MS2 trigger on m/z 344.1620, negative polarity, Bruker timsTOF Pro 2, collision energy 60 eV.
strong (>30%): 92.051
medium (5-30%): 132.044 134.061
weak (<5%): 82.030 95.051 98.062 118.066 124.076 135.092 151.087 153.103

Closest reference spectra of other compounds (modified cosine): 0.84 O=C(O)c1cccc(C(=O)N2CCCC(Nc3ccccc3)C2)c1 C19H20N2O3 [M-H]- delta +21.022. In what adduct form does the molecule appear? [M-H]-. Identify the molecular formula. C18H23N3O4. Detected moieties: carboxylic acid, lactam, tertiary amine, benzene ring, piperazine. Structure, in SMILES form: C1C(=O)N(c2ccccc2)CCN1C1CCCCN(CC(=O)O)C1=O.
